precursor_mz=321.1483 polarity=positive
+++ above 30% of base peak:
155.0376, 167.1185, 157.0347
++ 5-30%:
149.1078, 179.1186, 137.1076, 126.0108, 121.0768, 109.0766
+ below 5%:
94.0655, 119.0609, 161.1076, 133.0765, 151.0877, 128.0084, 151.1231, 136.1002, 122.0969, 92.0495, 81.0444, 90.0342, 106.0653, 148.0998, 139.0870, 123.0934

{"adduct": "[M+H]+", "neutral_mass": "320.1404", "candidate_formulas": "C11H18F2N6O3 (+0.6 ppm), C16H21ClN4O (+2.0 ppm), C16H29ClS2 (+3.4 ppm), C9H20N8O3S (+9.7 ppm); 44 CHNOPSFCl formulas within 10 ppm", "formula": "C16H21ClN4O", "fragments": "167.1185 C9H15N2O+; 155.0376 C7H8ClN2+; 149.1078 C9H13N2+", "smiles": "CCn1cc(C2OCCC2CNc2nccc(C)c2Cl)cn1", "name": "rac-3-chloro-N-{[(2R,3S)-2-(1-ethyl-1H-pyrazol-4-yl)oxolan-3-yl]methyl}-4-methylpyridin-2-amine", "instrument": "Bruker timsTOF Pro 2", "collision_energy": "40 eV", "ccs": "174.5"}
